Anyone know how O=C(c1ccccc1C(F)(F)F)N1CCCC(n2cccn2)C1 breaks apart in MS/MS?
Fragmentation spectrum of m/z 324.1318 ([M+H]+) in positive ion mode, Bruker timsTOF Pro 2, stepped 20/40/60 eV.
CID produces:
130.0295 2
145.0270 56
173.0219 100
182.0421 5
236.0890 10
256.0953 29
324.1329 39
